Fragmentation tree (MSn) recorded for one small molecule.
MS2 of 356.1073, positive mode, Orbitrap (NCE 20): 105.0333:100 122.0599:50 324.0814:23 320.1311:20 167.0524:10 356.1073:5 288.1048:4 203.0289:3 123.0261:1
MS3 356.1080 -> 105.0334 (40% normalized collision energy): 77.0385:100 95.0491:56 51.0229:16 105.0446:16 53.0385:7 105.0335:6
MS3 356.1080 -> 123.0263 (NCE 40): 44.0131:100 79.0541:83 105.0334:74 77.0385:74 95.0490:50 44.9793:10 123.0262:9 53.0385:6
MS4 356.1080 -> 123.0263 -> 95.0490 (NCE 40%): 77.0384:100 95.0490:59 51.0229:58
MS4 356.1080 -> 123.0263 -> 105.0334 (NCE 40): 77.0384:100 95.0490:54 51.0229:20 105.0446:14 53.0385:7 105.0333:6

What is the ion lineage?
C17H23ClNO3S+ -(C10H18ClNO2S)-> C7H5O+
C17H23ClNO3S+ -(C10H16ClNO3)-> C7H7S+
- PRECURSOR_TYPE: [M+H]+
- What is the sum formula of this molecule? C17H22ClNO3S
- Chemical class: Benzenoids > Benzene and substituted derivatives > Benzoic acids and derivatives
- Deduced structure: COC(=O)CCCCC1SCC(NC(=O)c2ccccc2)C1Cl
